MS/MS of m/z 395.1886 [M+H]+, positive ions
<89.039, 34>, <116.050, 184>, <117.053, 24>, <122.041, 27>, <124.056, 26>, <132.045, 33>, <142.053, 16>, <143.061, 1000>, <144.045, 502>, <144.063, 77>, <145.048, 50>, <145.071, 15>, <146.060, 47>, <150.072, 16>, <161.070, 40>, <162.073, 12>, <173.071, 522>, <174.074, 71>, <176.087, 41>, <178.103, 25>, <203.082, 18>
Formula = C22H23FN4O2
Fragments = 176.087 C11H11FN+, 173.071 C10H9N2O+, 161.070 C9H9N2O+, 144.045 C9H6NO+, 116.050 C8H6N+, 89.039 C7H5+
Smiles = Cc1cccc2c(=O)n(CC(=O)NCC3CCN(c4ccc(F)cc4)C3)cnc12
Instrument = Bruker timsTOF Pro 2
Collision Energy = 60 eV
Ccs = 184.9
